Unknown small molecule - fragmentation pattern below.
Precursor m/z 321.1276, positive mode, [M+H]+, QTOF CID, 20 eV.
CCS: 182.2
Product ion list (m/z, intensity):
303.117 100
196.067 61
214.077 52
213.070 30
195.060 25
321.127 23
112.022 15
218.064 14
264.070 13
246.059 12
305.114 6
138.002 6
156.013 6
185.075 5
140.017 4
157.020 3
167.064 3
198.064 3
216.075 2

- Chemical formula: C16H20N2O3S
- Best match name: N-(2-hydroxypropyl)-2-{2-[(4-methylphenoxy)methyl]-1,3-thiazol-4-yl}acetamide
- Top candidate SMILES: Cc1ccc(OCc2nc(CC(=O)NCC(C)O)cs2)cc1
